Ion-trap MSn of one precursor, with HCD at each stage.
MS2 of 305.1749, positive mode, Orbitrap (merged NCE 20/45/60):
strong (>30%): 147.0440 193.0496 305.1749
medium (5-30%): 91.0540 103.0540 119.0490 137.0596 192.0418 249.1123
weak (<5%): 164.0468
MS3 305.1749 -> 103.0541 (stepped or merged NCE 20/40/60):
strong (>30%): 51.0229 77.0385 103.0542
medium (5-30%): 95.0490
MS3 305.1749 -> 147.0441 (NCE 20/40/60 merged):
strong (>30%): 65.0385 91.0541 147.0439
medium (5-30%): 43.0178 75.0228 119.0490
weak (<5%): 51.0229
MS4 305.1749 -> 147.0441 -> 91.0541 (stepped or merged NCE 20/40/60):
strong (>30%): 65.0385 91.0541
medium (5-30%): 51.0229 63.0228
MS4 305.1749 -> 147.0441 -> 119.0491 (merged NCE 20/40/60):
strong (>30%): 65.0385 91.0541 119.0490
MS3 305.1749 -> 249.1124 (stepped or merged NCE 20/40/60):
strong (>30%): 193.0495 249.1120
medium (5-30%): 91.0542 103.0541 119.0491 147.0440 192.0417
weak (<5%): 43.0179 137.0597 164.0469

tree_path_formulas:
C18H25O4+ -(C9H18O2)-> C9H7O2+ -(C2O2)-> C7H7+
C18H25O4+ -(C9H18O2)-> C9H7O2+ -(CO)-> C8H7O+
C18H25O4+ -(C4H8)-> C14H17O4+
adduct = [M+H]+
formula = C18H24O4
smiles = c12ccc(OCCCC)c(OCCCC)c1oc(=O)cc2C
